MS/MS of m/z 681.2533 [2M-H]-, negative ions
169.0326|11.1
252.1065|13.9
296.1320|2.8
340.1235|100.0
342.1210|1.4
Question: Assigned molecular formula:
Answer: C16H23NO5S
Question: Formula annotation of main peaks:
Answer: 340.1235 C16H22NO5S-, 252.1065 C13H18NO2S-, 169.0326 C8H9O2S-
Question: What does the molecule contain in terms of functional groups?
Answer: carboxylic acid; alcohol; sulfonamide; benzene ring; piperidine
Question: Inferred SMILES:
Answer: Cc1cc(S(=O)(=O)N2CCCC(C(C)O)C2)cc(C(=O)O)c1C
Question: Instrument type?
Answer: Bruker timsTOF Pro 2
Question: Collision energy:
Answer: 40 eV
Question: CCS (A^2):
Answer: 244.2
